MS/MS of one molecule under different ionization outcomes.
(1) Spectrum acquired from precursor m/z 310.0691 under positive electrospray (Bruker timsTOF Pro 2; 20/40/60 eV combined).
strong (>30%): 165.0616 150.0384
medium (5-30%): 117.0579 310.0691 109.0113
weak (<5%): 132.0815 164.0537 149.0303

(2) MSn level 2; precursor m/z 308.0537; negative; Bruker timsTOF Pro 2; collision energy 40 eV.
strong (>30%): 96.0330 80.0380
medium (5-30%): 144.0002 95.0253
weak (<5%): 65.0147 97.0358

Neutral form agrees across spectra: 309.0618 from 310.0691 as [M+H]+, 309.0610 from 308.0537 as [M-H]-.
Question: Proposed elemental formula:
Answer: C13H15N3O2S2
Question: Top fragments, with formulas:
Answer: from the [M+H]+ precursor, 165.0616 C9H11NS+, 150.0384 C8H8NS+, 132.0815 C9H10N+, 117.0579 C8H7N+, 109.0113 C6H5S+
Question: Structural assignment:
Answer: Cc1ncc(S(=O)(=O)N2c3ccccc3SCC2C)[nH]1
